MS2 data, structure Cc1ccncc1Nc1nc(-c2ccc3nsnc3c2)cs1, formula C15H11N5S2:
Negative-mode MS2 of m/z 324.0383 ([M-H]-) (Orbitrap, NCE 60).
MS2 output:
m=57.9751 h=7
m=132.0564 h=100
m=148.0096 h=3
m=192.9898 h=4
m=230.9806 h=14
m=231.9883 h=17
m=290.0513 h=2
